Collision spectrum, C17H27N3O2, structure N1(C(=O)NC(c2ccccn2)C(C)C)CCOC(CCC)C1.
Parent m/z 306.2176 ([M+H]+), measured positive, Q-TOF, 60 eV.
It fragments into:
<pre>
118.0656; 100
134.0969; 97
93.0579; 82
119.0731; 51
92.0501; 43
106.0652; 22
78.0347; 7
117.0577; 4
70.0295; 3
79.0420; 3
91.0547; 3
132.0815; 2
</pre>
Collision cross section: 178.3
